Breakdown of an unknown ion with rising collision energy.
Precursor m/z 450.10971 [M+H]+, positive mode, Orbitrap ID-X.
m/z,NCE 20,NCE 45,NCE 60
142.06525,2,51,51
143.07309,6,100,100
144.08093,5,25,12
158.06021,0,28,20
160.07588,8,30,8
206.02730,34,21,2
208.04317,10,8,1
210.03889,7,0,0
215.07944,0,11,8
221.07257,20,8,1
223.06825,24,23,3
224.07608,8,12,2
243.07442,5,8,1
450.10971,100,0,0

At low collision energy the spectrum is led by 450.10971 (C21H19F3N3O3S+); at high energy, 143.07309 (C10H9N+) takes over.
formula: C21H18F3N3O3S
smiles: N1(S(=O)(=O)c2c(C)ccc3ncccc23)CCNC(=O)C1c1ccc(C(F)(F)F)cc1
